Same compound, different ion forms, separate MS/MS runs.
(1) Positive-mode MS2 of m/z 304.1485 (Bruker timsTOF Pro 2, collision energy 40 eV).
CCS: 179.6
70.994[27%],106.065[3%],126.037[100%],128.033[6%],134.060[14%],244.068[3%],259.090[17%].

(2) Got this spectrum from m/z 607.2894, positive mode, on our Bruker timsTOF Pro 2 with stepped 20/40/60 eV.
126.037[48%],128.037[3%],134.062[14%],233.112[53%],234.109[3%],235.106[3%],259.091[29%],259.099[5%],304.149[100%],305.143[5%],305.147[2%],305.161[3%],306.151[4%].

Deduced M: 303.1412 from 304.1485 as [M+H]+; 303.1411 from 607.2894 as [2M+H]+.
Question: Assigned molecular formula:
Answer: C16H21N3OS
Question: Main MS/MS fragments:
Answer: from the [2M+H]+ precursor, 304.149 C16H22N3OS+, 259.091 C14H15N2OS+, 233.112 C13H17N2S+, 134.062 C8H8NO+, 126.037 C6H8NS+
Question: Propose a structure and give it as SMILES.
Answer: CCNC(=O)c1ccc(NCc2csc(CC)n2)c(C)c1
